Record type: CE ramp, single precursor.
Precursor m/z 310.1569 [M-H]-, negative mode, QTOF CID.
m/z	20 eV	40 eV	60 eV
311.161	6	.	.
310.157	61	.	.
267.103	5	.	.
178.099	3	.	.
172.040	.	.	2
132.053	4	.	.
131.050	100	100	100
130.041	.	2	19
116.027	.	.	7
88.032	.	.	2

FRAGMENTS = 131.050 C9H7O-
FORMULA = C18H21N3O2
SMILES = Cc1cccc2c(C(=O)NC(c3cnn(C)c3)C(C)C)coc12
